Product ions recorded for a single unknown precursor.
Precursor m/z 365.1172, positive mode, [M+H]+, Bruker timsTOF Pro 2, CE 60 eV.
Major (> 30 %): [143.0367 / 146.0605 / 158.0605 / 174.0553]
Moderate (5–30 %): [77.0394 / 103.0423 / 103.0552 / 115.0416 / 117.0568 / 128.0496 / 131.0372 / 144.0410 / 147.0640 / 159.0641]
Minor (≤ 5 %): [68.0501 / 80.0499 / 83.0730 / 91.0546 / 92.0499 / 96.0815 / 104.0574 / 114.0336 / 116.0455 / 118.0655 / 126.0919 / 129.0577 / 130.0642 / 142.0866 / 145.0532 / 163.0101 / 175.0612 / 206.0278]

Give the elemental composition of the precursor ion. C17H21N2O5S+
Neutral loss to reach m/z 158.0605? C7H13NO4S
What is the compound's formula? C17H20N2O5S
Give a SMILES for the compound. c1cc(OC)c2cccnc2c1S(=O)(=O)N1CCCC(CC(=O)O)C1
Name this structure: 2-{1-[(5-methoxyquinolin-8-yl)sulfonyl]piperidin-3-yl}acetic acid
